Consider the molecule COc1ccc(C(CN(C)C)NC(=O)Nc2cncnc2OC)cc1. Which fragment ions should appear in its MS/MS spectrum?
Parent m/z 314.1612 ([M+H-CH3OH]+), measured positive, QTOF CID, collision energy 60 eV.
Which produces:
163.100	403
148.077	999
147.105	250
146.097	263
121.066	631
120.081	244
103.055	351
91.055	722
